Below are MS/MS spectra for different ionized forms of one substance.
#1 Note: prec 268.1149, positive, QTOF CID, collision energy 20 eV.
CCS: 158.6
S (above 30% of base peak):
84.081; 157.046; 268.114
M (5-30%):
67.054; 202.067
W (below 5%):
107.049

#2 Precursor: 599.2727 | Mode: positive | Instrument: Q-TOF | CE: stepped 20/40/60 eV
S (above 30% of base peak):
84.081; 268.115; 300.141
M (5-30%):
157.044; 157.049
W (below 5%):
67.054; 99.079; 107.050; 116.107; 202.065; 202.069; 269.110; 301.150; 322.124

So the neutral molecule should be 299.1338 from 268.1149 as [M+H-CH3OH]+; 299.1327 from 599.2727 as [2M+H]+.
Question: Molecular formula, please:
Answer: C15H19F2NO3
Question: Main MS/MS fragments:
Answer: from the [M+H-CH3OH]+ precursor, 202.067 C9H10F2NO2+, 157.046 C8H7F2O+, 84.081 C5H10N+, 67.054 C5H7+
Question: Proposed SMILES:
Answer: COCC1CCC1NC(=O)Cc1ccc(OC(F)F)cc1
